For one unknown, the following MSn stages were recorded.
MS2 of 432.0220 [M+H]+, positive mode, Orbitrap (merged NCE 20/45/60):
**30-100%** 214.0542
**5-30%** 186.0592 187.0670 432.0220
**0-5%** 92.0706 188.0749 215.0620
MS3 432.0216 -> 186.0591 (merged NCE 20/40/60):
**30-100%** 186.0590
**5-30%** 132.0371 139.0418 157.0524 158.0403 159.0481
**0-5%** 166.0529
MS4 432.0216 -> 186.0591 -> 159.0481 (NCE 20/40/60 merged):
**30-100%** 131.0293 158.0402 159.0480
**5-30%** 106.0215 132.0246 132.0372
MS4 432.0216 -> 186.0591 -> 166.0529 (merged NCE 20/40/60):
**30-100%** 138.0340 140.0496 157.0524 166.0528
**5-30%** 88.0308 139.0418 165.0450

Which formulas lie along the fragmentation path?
C15H16FIN3O3+ -(C4H9INO3)-> C11H7FN2+ -(CHN)-> C10H6FN+
C15H16FIN3O3+ -(C4H9INO3)-> C11H7FN2+ -(FH)-> C11H6N2+
Question: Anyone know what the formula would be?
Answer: C15H15FIN3O3
Question: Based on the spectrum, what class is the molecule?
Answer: Organoheterocyclic compounds > Pyridines and derivatives > Pyridinecarboxylic acids and derivatives
Question: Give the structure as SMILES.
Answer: O=C(NCC(O)CO)c1ccncc1Nc1ccc(I)cc1F
Question: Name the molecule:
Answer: Pimasertib
